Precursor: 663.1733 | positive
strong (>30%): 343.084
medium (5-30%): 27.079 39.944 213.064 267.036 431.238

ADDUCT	[2M+Na]+
FORMULA	C16H17ClN2O3
INSTRUMENT	Bruker timsTOF Pro 2
COLLISION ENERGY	60 eV
CCS	231.5
